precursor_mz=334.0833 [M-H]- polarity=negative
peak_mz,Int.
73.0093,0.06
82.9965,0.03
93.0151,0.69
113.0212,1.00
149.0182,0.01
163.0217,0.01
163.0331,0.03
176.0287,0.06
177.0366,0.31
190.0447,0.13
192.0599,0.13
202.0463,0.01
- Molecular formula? C16H15F2N3OS
- Compound: 2-(5-{[(2,5-difluorophenyl)methyl]amino}-3-(thiophen-2-yl)-1H-pyrazol-1-yl)ethan-1-ol
- Putative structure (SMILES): OCCn1nc(-c2cccs2)cc1NCc1cc(F)ccc1F
- Instrument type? Bruker timsTOF Pro 2
- CE: 40 eV
- CCS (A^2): 178.8
